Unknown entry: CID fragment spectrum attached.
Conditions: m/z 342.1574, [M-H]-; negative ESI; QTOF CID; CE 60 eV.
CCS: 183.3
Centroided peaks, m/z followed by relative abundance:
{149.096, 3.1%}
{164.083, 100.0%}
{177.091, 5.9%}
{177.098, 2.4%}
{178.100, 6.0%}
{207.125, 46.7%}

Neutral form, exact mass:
343.1644
Assign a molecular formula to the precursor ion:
C17H20N5O3-
Label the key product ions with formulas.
207.125 C10H15N4O-, 178.100 C9H12N3O-, 164.083 C8H10N3O-
Note: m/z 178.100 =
C9H12N3O-
Determine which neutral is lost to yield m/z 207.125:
C7H5NO2
What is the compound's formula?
C17H21N5O3
Total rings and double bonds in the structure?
10
What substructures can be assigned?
amide; phenol; aniline nitrogen; pyrrolidine; pyrimidine
Structure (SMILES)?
CN(C)c1nc(O)cc(C2CCN(C(=O)c3ncoc3C3CC3)C2)n1
